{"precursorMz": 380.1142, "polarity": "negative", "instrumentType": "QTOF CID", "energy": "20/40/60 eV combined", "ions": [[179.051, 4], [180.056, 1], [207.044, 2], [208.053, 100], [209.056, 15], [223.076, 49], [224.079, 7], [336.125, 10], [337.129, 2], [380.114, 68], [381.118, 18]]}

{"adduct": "[M-H]-", "formula": "C21H19NO6", "smiles": "COc1ccc2c(-c3ccccc3)c(C(=O)N3CCOC(C(=O)O)C3)oc2c1"}
